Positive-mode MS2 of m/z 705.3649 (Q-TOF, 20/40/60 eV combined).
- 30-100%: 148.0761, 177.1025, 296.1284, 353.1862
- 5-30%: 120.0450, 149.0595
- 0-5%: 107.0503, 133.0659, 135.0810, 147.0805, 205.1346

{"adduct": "[2M+H]+", "formula": "C21H24N2O3", "groups": "amide, benzene ring", "smiles": "c1(NC(=O)CCc2ccccc2OCC)cccc(C(=O)NC2CC2)c1"}
